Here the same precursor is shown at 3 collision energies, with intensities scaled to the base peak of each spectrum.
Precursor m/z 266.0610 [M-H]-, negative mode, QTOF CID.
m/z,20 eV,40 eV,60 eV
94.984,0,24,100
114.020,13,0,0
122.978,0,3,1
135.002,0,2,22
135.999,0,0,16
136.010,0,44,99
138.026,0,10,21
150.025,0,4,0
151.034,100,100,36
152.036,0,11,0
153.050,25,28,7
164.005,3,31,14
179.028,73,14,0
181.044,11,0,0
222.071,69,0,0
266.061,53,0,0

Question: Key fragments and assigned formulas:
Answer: 222.071 C10H12N3OS-, 181.044 C8H9N2OS-, 179.028 C8H7N2OS-, 164.005 C7H4N2OS-, 153.050 C7H9N2S-, 151.034 C7H7N2S-, 138.026 C6H6N2S-, 136.010 C6H4N2S-
Question: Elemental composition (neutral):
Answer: C11H13N3O3S
Question: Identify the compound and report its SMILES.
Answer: Cc1nn(C)c2sc(C(=O)NC(C)C(=O)O)cc12
